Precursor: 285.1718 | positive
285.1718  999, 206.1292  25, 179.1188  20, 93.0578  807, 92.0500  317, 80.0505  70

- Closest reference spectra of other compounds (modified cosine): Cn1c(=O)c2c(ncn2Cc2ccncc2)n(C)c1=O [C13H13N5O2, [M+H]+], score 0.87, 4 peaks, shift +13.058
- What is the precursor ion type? [M+H]+
- Formulas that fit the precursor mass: C16H20N4O (+2.9 ppm), C16H28S2 (+4.5 ppm), C11H26FN2O3P (-7.0 ppm), C12H26ClFN2O2 (-7.6 ppm); 16 CHNOPSFCl formulas within 10 ppm
- Top-ranked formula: C16H20N4O
- In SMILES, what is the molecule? C(CC#N)c1c(C(C)(C)C)nn(Cc2cccnc2)c1O
- Instrument: Bruker timsTOF Pro 2
- Energy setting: 20/40/60 eV combined
- Collision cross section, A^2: 167.1
